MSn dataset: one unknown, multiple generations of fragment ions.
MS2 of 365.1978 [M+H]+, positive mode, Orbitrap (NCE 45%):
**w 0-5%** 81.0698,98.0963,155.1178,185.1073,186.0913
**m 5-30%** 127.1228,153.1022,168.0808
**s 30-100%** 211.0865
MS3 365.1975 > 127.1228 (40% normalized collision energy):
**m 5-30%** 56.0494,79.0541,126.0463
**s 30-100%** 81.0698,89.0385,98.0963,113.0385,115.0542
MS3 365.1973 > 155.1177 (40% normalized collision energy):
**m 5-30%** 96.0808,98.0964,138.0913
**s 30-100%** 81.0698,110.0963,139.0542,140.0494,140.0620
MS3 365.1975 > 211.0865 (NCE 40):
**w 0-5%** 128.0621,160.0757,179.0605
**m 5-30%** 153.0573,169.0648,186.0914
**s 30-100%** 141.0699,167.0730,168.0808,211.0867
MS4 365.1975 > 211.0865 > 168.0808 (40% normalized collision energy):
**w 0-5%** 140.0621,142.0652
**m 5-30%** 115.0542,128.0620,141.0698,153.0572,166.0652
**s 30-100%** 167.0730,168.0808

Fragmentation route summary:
C21H25N4O2+ -(C14H10N2O2)-> C7H15N2+
C21H25N4O2+ -(C13H10N2O)-> C8H15N2O+
C21H25N4O2+ -(C8H14N2O)-> C13H11N2O+ -(CHNO)-> C12H10N+
{"formula": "C21H24N4O2", "smiles": "Cc1nc(NC(=O)N2CC(=O)NC3CCCCC32)ccc1-c1ccccc1"}
